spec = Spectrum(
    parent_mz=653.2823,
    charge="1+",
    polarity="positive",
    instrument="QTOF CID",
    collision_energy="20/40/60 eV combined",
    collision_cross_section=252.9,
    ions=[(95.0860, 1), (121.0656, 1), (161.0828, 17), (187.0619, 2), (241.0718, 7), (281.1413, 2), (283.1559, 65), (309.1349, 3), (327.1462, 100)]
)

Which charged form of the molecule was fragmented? [2M+H]+. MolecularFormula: C17H18N4O3. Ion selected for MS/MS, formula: C34H37N8O6+. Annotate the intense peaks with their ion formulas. 327.1462 C17H19N4O3+; 283.1559 C16H19N4O+; 161.0828 C8H9N4+. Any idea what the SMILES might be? O=C(O)C1(C(=O)Nc2cccc(-c3nnc[nH]3)c2)CC2(CCC2)C1. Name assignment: 2-{[3-(4H-1,2,4-triazol-3-yl)phenyl]carbamoyl}spiro[3.3]heptane-2-carboxylic acid.
